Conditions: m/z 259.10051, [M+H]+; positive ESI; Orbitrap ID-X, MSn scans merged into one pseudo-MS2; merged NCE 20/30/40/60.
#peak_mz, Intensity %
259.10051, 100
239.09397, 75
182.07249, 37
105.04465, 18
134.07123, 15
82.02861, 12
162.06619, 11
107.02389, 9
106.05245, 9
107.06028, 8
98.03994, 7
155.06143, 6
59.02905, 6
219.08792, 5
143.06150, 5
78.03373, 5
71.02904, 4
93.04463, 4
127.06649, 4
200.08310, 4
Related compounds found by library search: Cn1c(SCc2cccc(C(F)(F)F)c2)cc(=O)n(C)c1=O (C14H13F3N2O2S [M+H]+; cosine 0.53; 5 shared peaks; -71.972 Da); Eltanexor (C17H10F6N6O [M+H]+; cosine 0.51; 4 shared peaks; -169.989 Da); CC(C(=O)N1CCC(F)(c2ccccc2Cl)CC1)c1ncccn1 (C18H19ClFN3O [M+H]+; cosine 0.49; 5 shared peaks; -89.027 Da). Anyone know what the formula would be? C10H12F2N4O2. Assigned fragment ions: 239.09397 C10H12FN4O2+, 182.07249 C8H9FN3O+, 107.02389 C5H3N2O+. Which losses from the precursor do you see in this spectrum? FH (hydrogen fluoride) to 239.09397. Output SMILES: Cn1c(NCC(C)(F)F)c(C#N)c(=O)n(C)c1=O.
